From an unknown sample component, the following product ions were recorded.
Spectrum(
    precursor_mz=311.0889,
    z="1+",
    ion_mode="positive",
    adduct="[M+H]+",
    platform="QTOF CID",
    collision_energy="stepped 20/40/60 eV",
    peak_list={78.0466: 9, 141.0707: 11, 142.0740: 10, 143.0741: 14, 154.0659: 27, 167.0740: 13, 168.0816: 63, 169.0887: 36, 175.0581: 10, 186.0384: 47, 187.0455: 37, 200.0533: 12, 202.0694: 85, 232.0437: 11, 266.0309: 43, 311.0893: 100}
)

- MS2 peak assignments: 266.0309 C12H12NO2S2+, 78.0466 C6H6+
- Neutral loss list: C2H7N (dimethylamine or ethylamine) to 266.0309
- What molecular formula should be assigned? C14H18N2O2S2
- What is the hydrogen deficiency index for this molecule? 7
- What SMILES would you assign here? Cc1ccc(S(=O)(=O)Nc2cccc(CN(C)C)c2)s1
